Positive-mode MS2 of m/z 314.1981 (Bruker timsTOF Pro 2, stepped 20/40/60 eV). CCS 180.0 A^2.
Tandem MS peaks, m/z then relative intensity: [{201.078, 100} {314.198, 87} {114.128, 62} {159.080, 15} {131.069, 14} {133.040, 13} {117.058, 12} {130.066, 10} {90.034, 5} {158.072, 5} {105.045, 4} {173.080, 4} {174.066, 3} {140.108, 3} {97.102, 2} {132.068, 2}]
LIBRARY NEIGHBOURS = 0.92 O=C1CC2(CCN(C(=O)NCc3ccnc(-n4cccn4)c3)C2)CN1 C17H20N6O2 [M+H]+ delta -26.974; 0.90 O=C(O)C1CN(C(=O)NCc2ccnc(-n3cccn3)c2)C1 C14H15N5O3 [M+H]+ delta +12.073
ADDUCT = [M+H]+
FORMULA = C17H23N5O
FRAGMENTS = 201.078 C10H9N4O+, 133.040 C7H5N2O+, 114.128 C7H16N+
SMILES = CCC1CCCN(C(=O)NCc2ccnc(-n3cccn3)c2)C1
NAME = 3-ethyl-N-{[2-(1H-pyrazol-1-yl)pyridin-4-yl]methyl}piperidine-1-carboxamide
